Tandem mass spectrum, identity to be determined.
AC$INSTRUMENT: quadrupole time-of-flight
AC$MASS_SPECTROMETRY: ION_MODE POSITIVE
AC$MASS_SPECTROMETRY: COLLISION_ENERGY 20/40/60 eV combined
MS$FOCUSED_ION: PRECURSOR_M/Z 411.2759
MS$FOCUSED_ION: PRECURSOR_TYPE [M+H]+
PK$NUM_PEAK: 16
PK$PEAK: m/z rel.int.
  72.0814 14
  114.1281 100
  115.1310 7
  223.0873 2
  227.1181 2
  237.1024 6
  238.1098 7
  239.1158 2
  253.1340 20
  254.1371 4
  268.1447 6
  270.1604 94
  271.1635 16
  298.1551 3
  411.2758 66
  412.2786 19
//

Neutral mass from [M+H]+: 411.2759 - 1.0073 = 410.2686 Da.
formula_candidates=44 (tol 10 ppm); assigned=C24H34N4O2; error=+1.1 ppm; rdbe=10
Fragment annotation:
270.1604 C16H20N3O+, loss of C8H15NO
253.1340 C16H17N2O+, loss of C8H18N2O
238.1098 C15H14N2O+, loss of C9H21N2O
114.1281 C7H16N+, loss of C17H19N3O2
72.0814 C4H10N+, loss of C20H25N3O2
Candidate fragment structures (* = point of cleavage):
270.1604 *N1CCC(c2nccc(-c3ccccc3OC)n2)CC1
253.1340 *CCC(CC*)c1nccc(-c2ccccc2OC)n1
114.1281 *C(CCC)NC(C)C
These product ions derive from CCCC(NC(C)C)C(=O)N1CCC(c2nccc(-c3ccccc3OC)n2)CC1, molecular formula C24H34N4O2.
